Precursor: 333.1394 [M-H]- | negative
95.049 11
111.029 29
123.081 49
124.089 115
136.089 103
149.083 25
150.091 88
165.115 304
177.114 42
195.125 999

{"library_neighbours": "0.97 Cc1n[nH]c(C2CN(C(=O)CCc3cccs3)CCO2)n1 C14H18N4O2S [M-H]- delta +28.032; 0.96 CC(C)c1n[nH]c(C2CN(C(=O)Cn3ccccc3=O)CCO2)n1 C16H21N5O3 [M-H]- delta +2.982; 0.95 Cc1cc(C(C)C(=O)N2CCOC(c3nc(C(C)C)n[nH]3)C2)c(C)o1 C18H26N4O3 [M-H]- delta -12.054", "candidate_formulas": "C16H22N4O2S (+1.0 ppm), C12H25ClF2N2O4 (-1.2 ppm), C9H23FN4O8 (-9.9 ppm); 53 CHNOPSFCl formulas within 10 ppm", "formula": "C16H22N4O2S", "fragments": "195.125 C9H15N4O-; 165.115 C8H13N4-; 124.089 C6H10N3-", "groups": "amide, morpholine, thiophene", "smiles": "s1ccc(CCC(=O)N2CCOC(c3nc(CCC)n[nH]3)C2)c1", "instrument": "Bruker timsTOF Pro 2", "collision_energy": "40 eV", "ccs": "180.8"}
